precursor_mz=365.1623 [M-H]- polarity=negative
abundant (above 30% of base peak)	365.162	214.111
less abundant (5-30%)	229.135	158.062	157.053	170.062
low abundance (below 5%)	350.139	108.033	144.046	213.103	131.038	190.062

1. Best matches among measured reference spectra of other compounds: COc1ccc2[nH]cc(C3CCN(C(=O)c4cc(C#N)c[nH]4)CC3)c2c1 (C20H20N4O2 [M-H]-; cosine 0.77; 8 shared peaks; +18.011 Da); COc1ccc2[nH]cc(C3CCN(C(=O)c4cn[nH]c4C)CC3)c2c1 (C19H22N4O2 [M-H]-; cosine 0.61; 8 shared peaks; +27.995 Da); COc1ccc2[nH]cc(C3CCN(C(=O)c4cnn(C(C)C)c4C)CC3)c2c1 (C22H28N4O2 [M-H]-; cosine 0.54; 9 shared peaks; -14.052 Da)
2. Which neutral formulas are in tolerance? C20H22N4O3 (+1.1 ppm), C10H23FN10O2S (-3.9 ppm), C19H27ClN2O3 (-3.9 ppm), C17H26N4O3S (-8.2 ppm); 66 CHNOPSFCl formulas within 10 ppm
3. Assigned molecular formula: C20H22N4O3
4. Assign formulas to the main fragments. 350.139 C19H18N4O3-, 229.135 C14H17N2O-, 214.111 C13H14N2O-, 170.062 C11H8NO-, 158.062 C10H8NO-
5. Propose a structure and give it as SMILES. COc1ccc2[nH]cc(C3CCN(C(=O)c4cc(C(N)=O)c[nH]4)CC3)c2c1
6. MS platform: Bruker timsTOF Pro 2
7. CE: stepped 20/40/60 eV
8. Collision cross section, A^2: 194.7
